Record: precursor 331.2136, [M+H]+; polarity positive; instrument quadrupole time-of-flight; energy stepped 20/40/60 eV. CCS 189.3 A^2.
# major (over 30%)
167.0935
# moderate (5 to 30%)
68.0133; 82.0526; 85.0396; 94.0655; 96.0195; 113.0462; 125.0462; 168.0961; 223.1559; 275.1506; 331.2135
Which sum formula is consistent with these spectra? C18H26N4O2. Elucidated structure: C(NC(=O)c1cn(C(C)(C)C)nn1)C(CC)Oc1cccc(C)c1.
